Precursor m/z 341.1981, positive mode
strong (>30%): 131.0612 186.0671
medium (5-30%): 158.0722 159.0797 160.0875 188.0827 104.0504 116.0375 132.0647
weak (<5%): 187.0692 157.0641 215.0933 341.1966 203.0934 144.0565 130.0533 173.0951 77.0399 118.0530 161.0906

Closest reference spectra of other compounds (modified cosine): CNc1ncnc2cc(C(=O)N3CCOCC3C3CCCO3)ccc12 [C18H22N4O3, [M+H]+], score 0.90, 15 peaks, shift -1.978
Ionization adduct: [M+H]+
Formula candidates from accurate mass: C11H26ClFN8O (+1.8 ppm), C19H24N4O2 (+2.6 ppm), C15H29FO7 (+3.2 ppm), C16H28ClF3N2 (+4.4 ppm), C14H25ClN8 (+5.2 ppm); 37 CHNOPSFCl formulas within 10 ppm
Provide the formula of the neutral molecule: C19H24N4O2
Main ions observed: 188.0827 C10H10N3O+, 186.0671 C10H8N3O+, 160.0875 C9H10N3+, 158.0722 C9H8N3+, 131.0612 C8H7N2+
Best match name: N-methyl-7-{2-oxa-8-azaspiro[5.5]undecane-8-carbonyl}quinazolin-4-amine
Which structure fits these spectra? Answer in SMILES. CNc1ncnc2cc(C(=O)N3CCCC4(CCCOC4)C3)ccc12
Which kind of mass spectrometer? Bruker timsTOF Pro 2
Energy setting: 60 eV
Collision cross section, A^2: 182.3
